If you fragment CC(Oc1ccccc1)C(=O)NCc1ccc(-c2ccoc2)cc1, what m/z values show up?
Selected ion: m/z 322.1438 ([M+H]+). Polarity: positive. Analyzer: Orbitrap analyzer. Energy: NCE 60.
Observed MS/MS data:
>30%: 157.0646
5-30%: 128.0618, 129.0696
<5%: 121.0645
